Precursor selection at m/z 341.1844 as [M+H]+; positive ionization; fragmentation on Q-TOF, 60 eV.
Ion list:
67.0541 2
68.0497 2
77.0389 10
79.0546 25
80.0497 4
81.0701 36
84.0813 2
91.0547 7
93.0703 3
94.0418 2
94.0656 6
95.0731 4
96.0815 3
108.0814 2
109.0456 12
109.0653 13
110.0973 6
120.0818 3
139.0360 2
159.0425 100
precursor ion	C18H24F3N2O+
fragments	159.0425 C8H6F3+; 109.0653 C7H9O+; 81.0701 C6H9+; 79.0546 C6H7+; 77.0389 C6H5+
formula	C18H23F3N2O
groups	amide; secondary amine; benzene ring; piperidine; trifluoromethyl
name	N-{1-[4-(trifluoromethyl)phenyl]propan-2-yl}-6-azaspiro[2.5]octane-1-carboxamide
smiles	CC(Cc1ccc(C(F)(F)F)cc1)NC(=O)C1CC12CCNCC2
